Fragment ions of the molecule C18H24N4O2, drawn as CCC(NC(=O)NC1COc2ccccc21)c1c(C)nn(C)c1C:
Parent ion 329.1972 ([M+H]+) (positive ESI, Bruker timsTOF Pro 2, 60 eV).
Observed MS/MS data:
# mass,RA
84.045,11.6
91.055,86.5
94.065,39.6
95.073,29.3
109.076,47.0
111.092,96.7
119.049,11.0
121.076,14.1
123.092,83.8
135.092,17.5
136.099,20.2
151.123,100.0
CCS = 179.0
